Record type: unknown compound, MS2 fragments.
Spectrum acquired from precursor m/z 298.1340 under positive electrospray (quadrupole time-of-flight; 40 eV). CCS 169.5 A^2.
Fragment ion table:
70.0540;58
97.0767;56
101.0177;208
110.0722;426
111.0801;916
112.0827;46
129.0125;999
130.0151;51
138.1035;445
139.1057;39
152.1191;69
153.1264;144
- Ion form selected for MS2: [M+H]+
- Loss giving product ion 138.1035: C5H8N2O2S
- Give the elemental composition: C12H19N5O2S
- Elucidated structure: Cc1nn(C(C)C)c(C)c1NS(=O)(=O)c1cn(C)cn1
